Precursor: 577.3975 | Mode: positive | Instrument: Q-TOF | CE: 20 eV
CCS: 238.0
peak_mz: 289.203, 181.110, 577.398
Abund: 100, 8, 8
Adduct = [2M+H]+
Neutral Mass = 288.1950
Formula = C16H24N4O
Smiles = c1(C(=O)N2CC(C3CC3)C2C2CC2)nnn(C(C)C)c1C
